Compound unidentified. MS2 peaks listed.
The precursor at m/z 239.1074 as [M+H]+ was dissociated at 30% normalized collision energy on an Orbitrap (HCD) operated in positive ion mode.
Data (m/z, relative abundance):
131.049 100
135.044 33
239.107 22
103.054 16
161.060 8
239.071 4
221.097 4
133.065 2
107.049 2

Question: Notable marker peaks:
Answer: 135.044 = methylenedioxybenzyl or methoxybenzoyl
Question: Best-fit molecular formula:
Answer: C16H14O2
Question: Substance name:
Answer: 4'-Methoxychalcone
Question: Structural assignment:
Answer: COc1ccc(C(=O)C=Cc2ccccc2)cc1
